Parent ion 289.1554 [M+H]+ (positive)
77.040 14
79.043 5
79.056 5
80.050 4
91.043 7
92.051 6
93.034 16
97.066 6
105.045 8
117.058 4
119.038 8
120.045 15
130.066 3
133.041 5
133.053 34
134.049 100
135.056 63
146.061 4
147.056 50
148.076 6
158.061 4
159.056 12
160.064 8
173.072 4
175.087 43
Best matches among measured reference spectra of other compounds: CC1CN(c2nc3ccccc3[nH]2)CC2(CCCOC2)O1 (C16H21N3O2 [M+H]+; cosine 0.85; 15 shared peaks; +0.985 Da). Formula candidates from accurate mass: C13H21FN2O4 (-1.4 ppm), C8H22ClFN6O2 (+1.5 ppm), C16H20N2O3 (+2.5 ppm); 20 CHNOPSFCl formulas within 10 ppm. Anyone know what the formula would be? C16H20N2O3. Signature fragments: 77.040 = phenyl. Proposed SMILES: c1cccc2oc(N3CC(C)OC4(CCCOC4)C3)nc12. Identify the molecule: 4-(1,3-benzoxazol-2-yl)-2-methyl-1,8-dioxa-4-azaspiro[5.5]undecane. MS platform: Bruker timsTOF Pro 2. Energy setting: 60 eV. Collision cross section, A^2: 164.5.
